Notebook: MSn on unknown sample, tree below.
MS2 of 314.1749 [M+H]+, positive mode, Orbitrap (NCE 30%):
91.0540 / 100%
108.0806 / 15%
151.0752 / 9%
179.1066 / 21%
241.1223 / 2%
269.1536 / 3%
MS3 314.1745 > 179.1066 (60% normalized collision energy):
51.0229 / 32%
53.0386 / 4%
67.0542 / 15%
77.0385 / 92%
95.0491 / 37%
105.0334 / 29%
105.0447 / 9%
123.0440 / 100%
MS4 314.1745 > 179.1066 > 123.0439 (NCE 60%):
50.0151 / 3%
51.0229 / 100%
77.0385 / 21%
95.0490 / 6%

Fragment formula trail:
C19H24NO3+ -(C8H9NO)-> C11H15O2+ -(C4H8)-> C7H7O2+
Formula: C19H23NO3
Smiles: O=C(Cc1ccc(OCC)c(OCC)c1)NCc1ccccc1
